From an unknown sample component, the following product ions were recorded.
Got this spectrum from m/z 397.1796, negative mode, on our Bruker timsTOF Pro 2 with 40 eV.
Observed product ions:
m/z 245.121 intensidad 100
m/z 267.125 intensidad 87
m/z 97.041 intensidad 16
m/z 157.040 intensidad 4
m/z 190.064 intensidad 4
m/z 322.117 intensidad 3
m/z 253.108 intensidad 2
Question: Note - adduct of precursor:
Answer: [M-H]-
Question: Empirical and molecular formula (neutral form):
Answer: C20H23FN6O2
Question: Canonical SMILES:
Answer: Cc1noc(CCCC(=O)Nc2cc(-c3nnc4n3CCCCC4)ccc2F)n1
